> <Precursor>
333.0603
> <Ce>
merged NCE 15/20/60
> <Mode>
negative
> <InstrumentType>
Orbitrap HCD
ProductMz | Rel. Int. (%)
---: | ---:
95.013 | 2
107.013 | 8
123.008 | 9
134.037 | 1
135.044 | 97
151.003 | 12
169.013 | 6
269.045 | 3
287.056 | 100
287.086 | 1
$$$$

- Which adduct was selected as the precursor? [M+HCOO]-
- So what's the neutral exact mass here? 288.0634
- Annotated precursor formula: C16H13O8-
- Main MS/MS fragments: 287.056 C15H11O6-, 151.003 C7H3O4-, 135.044 C8H7O2-
- Characteristic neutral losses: CH2O2 (formic acid from the adduct) to 287.056
- Formula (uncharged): C15H12O6
- RDBE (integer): 10
- Compound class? Phenylpropanoids and polyketides / Flavonoids
- To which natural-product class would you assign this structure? Shikimates and Phenylpropanoids; Flavonoids
- Report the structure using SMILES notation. O=C1CC(c2ccc(O)c(O)c2)Oc2c1ccc(O)c2O
- Which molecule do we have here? Isookanin
- In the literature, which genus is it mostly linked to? Acacia
